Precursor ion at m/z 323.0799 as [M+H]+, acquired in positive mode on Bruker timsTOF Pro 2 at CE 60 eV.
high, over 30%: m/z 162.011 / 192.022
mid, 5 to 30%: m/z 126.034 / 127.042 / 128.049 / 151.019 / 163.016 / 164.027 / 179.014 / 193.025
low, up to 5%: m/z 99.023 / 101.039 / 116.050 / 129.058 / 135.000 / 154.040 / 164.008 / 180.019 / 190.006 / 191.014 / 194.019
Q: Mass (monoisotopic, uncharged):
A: 322.0720
Q: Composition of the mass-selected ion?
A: C15H16ClN2O4+
Q: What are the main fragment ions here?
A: 192.022 C10H7ClNO+; 162.011 C9H5ClN+; 126.034 C9H4N+
Q: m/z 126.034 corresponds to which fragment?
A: C9H4N+
Q: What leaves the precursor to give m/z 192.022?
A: C5H9NO3
Q: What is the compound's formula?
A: C15H15ClN2O4
Q: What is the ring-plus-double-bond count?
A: 9
Q: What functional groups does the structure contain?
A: carboxylic acid; amide; benzene ring; pyridine; aryl chloride
Q: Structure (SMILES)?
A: CCC(NC(=O)COc1ccc(Cl)c2cccnc12)C(=O)O
